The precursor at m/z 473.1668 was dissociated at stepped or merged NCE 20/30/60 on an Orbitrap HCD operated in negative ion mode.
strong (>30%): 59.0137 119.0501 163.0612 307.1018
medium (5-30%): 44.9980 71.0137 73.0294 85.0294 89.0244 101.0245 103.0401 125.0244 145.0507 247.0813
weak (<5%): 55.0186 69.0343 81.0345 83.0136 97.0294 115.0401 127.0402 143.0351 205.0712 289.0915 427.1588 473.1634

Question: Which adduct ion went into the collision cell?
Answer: [M+HCOO]-
Question: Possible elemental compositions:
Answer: C16H24F4N4O5 (+0.7 ppm), C20H28O10 (+0.8 ppm), C21H27ClF2N2O3 (+1.8 ppm), C13H25F5N4O6 (-1.9 ppm), C21H29FO6S (+4.0 ppm); 90 CHNOPSFCl formulas within 5 ppm
Question: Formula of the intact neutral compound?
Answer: C20H28O10
Question: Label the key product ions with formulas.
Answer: 163.0612 C6H11O5-; 119.0501 C8H7O-; 59.0137 C2H3O2-
Question: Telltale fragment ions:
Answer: 59.0137 = acetate or sugar cross-ring ion
Question: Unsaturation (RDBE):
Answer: 7
Question: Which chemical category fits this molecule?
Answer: Organooxygen compounds / Carbohydrates and carbohydrate conjugates
Question: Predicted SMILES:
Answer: C1(C)OC(OCC2OC(Oc3ccc(C=C)cc3)C(O)C(O)C2O)C(O)C(O)C1O
Question: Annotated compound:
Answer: beta-D-Glucopyranoside, 4-ethenylphenyl 6-O-(6-deoxy-alpha-L-mannopyranosyl)-
